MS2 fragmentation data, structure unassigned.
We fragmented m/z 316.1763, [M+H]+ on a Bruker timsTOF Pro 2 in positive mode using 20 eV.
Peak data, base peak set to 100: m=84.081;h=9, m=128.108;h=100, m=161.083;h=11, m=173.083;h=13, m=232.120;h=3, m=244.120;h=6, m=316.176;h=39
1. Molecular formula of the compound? C16H21N5O2
2. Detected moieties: amide; secondary amine; benzene ring
3. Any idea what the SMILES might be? CC(NC1CCOCC1)C(=O)Nc1ccc(-n2cncn2)cc1
